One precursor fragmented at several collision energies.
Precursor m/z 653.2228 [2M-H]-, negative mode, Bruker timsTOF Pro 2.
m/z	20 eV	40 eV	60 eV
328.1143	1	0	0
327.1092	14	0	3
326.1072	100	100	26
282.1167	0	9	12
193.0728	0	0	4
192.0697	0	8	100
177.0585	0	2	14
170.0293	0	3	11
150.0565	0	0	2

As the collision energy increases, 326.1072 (C15H20NO5S-) gives way to 192.0697 (C7H14NO3S-) as the dominant ion.
Question: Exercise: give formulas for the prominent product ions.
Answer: 326.1072 C15H20NO5S-; 282.1167 C14H20NO3S-; 192.0697 C7H14NO3S-; 177.0585 C7H13O3S-; 170.0293 C7H8NO2S-
Question: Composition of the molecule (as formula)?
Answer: C15H21NO5S
Question: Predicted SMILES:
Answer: O=C(O)c1ccc(CNS(=O)(=O)CCC2CCOCC2)cc1
